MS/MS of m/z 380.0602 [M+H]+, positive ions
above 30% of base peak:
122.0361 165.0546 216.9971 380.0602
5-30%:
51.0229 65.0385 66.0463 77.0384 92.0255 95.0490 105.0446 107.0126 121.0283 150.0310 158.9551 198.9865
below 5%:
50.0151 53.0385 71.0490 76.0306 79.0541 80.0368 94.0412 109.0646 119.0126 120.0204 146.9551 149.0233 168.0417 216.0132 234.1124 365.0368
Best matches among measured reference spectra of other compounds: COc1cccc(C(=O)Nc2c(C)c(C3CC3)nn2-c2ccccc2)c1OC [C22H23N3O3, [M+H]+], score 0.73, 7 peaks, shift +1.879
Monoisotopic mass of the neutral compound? 379.0532
What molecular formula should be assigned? C16H18BrN3O3
Major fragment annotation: 165.0546 C9H9O3+, 122.0361 C7H6O2+, 121.0283 C7H5O2+, 95.0490 C6H7O+, 92.0255 C6H4O+
Anyone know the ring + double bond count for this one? 9
Write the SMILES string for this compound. COc1cccc(C(=O)N2CC(Cn3cc(Br)cn3)C2)c1OC
MS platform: Orbitrap ID-X, MSn scans merged into one pseudo-MS2
Energy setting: NCE 20/30/40/60 merged
